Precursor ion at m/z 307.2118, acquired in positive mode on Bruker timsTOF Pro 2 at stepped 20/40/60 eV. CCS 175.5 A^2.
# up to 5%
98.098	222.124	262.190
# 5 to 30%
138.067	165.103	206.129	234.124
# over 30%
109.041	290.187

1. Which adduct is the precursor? [M+H]+
2. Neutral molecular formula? C16H26N4O2
3. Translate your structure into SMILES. Cc1cc(C(=O)N(CC(N)=O)C2CCCC2)nn1C(C)(C)C
